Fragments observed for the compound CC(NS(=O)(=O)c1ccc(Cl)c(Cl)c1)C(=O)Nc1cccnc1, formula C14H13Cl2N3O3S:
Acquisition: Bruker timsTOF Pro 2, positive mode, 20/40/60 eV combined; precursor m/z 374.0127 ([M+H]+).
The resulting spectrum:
374.0131=100%
121.0765=23%
144.9611=21%
208.9229=17%
95.0609=17%
121.0404=15%
251.9651=10%
172.9675=7%
94.0627=4%
108.9844=3%
